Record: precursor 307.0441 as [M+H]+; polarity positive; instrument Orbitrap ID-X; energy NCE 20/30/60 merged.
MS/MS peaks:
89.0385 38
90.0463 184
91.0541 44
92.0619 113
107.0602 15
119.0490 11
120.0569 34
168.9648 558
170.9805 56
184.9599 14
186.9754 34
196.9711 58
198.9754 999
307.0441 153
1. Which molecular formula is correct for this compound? C14H15BrN2O
2. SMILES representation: COc1ccc(Br)cc1CNCc1ccccn1
